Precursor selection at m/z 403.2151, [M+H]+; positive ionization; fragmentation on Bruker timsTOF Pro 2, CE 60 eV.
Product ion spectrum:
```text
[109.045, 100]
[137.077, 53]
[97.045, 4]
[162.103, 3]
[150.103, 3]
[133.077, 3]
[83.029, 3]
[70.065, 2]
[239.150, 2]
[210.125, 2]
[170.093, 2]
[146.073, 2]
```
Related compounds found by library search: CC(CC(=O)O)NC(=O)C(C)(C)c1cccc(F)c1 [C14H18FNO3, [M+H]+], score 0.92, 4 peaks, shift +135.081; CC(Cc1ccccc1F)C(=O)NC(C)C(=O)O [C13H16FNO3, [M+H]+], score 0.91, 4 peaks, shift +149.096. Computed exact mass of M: 402.2067. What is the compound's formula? C21H27FN4O3. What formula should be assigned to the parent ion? C21H28FN4O3+. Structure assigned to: N-(3-{1-[2-(4-fluorophenyl)-2-methylpropanoyl]piperidin-3-yl}-1H-pyrazol-4-yl)-2-methoxyacetamide. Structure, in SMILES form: COCC(=O)Nc1c[nH]nc1C1CCCN(C(=O)C(C)(C)c2ccc(F)cc2)C1.
